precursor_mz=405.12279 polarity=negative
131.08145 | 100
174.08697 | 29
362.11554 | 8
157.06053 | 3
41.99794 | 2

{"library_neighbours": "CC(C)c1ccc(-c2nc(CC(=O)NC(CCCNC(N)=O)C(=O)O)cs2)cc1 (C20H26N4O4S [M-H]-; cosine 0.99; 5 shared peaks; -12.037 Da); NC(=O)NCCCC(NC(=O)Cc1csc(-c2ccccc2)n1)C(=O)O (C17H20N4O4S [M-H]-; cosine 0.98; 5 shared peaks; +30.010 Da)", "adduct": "[M-H]-", "neutral_mass": "406.1311", "candidate_formulas": "C19H29ClFO2PS (+0.5 ppm), C18H22N4O5S (-2.5 ppm), C14H18F4N8S (-2.6 ppm), C24H20F2N2S (-3.6 ppm), C18H19F5N2O3 (-3.7 ppm); 90 CHNOPSFCl formulas within 5 ppm", "formula": "C18H22N4O5S", "fragments": "362.11554 C17H20N3O4S-, 174.08697 C6H12N3O3-, 131.08145 C5H11N2O2-", "smiles": "C(CCC(NC(=O)Cc1csc(-c2ccccc2OC)n1)C(=O)O)NC(N)=O", "instrument": "Orbitrap ID-X", "collision_energy": "30% (normalized)"}
